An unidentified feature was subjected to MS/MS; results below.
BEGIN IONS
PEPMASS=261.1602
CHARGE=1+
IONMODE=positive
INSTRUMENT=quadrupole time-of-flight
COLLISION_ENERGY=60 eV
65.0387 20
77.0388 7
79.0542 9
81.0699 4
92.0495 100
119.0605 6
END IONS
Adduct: [M+H]+
Precursor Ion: C15H21N2O2+
Formula: C15H20N2O2
Groups: amide, pyridine, morpholine
Smiles: Cc1cccc(C(=O)N2CCOC3(CCCC3)C2)n1
